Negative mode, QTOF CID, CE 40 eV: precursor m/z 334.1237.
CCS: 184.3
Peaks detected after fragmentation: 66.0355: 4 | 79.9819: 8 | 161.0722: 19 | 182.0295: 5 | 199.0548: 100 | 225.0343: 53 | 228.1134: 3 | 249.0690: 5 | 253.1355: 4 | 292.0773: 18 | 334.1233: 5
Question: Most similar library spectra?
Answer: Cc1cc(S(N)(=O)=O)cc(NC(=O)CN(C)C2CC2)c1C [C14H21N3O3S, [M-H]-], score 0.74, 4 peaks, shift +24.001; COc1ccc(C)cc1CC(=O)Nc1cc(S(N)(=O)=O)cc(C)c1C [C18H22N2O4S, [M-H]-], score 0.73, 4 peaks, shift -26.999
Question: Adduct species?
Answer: [M-H]-
Question: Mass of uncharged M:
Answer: 335.1304
Question: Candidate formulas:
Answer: C16H21N3O3S (+1.8 ppm), C13H19F6NO2 (-3.0 ppm), C21H18FNO2 (-3.5 ppm), C14H20F3N3OS (+9.1 ppm); 59 CHNOPSFCl formulas within 10 ppm
Question: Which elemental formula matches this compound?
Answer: C16H21N3O3S
Question: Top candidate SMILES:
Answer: CCc1ccc(NC(=O)c2cccn2C(C)C)cc1S(N)(=O)=O
